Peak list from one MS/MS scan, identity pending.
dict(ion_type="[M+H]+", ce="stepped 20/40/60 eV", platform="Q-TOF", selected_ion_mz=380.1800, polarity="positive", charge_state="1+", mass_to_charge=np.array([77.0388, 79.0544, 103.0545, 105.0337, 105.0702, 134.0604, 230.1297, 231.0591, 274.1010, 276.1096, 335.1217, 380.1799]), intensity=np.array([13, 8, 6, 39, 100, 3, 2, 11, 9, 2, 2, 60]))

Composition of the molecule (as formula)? C22H25N3OS. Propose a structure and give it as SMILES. CCN(Cc1csc(CNC(=O)c2ccccc2)n1)Cc1ccccc1C.
